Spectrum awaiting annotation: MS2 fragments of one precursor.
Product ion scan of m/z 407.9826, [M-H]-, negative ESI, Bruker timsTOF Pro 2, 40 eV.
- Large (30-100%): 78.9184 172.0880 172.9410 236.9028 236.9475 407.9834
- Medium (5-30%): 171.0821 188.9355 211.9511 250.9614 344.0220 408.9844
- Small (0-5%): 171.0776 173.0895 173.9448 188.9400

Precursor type [M-H]-; M(neutral) = 407.9826 + 1.0073 = 408.9899 Da.
Allowing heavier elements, C16H13BrFN3O2S fits at +0.7 ppm (RDBE 11).
Which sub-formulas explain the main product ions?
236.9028 C6H3BrFO2S-, loss of C10H9N3
172.9410 C6H3BrF-, loss of C10H9N3O2S
172.0880 C10H10N3-, loss of C6H2BrFO2S
78.9184 Br-, loss of C16H12FN3O2S; bromide
Candidate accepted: Cc1cc(NS(=O)(=O)c2ccc(Br)c(F)c2)n(-c2ccccc2)n1, C16H13BrFN3O2S.
